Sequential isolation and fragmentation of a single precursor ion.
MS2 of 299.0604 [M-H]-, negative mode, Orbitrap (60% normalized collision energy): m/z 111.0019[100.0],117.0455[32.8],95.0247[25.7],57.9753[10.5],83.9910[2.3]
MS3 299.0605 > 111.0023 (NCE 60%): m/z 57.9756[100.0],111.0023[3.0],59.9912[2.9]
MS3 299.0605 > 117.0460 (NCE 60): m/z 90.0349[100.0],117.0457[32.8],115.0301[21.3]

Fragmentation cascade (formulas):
C14H11N4O2S- -(C10H8N2O2)-> C4H3N2S-
C14H11N4O2S- -(C7H6N2O2S)-> C7H5N2-
{"formula": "C14H12N4O2S", "smiles": "N#Cc1cccc(NC(=O)OCCSc2ncccn2)c1", "name": "2-(2-pyrimidinylsulfanyl)ethyl 3-cyanophenylcarbamate"}
